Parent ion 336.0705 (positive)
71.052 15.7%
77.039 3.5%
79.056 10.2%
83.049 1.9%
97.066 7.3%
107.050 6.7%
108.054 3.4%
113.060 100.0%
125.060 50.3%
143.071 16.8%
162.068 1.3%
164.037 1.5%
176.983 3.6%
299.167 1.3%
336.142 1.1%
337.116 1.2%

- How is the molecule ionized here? [M+H]+
- What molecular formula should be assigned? C13H15F2NO5S
- Peak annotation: 143.071 C7H11O3+, 113.060 C6H9O2+, 97.066 C6H9O+, 77.039 C6H5+
- Is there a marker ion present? 77.039 = phenyl
- Inferred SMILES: O=C(O)CC1(NS(=O)(=O)c2ccc(F)c(F)c2)CCOCC1
- MS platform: Bruker timsTOF Pro 2
- Collision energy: 20 eV
- Collision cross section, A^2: 175.5
